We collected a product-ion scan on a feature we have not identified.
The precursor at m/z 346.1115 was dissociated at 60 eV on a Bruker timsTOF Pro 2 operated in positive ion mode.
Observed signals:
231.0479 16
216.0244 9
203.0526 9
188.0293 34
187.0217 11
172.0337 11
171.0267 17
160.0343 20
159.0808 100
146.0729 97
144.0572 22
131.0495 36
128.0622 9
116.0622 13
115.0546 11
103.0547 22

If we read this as [M+H]+, the neutral should be 346.1115 - 1.0073 = 345.1042 Da.
Within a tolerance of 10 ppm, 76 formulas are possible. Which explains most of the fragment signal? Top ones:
C9H21FN5O4PS +1.8 ppm, 90%
C18H19NO4S +2.2 ppm, 98%
C16H16FN5OS -5.0 ppm, 92%
C12H20N5O3PS +5.1 ppm, 98%
Rather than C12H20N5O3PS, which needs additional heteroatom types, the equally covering C18H19NO4S is selected (+2.2 ppm, RDBE 10).
How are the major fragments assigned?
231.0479 C13H11O2S+, loss of C5H9NO2
216.0244 C12H8O2S+, loss of C6H12NO2
203.0526 C12H11OS+, loss of C6H9NO3
188.0293 C11H8OS+, loss of C7H12NO3
187.0217 C11H7OS+, loss of C7H13NO3
172.0337 C11H8S+, loss of C7H12NO4
171.0267 C11H7S+, loss of C7H13NO4
160.0343 C10H8S+, loss of C8H12NO4
Interpreted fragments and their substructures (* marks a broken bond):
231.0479 *C(=O)c1cc(-c2ccc(OC)cc2)c(C)s1
203.0526 *c1cc(-c2ccc(OC)cc2)c(C)s1
172.0337 *c1ccc(-c2cc(*)sc2C)cc1
171.0267 *c1ccc(-c2cc(*)sc2C)cc1
Candidate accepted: COc1ccc(-c2cc(C(=O)N3CCCC3C(=O)O)sc2C)cc1, C18H19NO4S.
